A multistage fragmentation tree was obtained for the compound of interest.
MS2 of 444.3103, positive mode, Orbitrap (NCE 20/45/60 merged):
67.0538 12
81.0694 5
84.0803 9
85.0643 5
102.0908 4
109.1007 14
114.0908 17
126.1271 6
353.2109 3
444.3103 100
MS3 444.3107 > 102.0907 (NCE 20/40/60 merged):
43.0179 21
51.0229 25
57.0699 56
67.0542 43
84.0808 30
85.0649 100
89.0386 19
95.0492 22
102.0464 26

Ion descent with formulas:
C27H42NO4+ -(C22H30O3)-> C5H12NO+
Adduct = [M+H]+
Formula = C27H41NO4
Smiles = CC1=C2C(O)C3C(CC(=O)C4CC(O)CCC43C)C2CCC12OC1CC(C)CNC1C2C
Name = Yibeissine
Reported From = Fritillaria pallidiflora
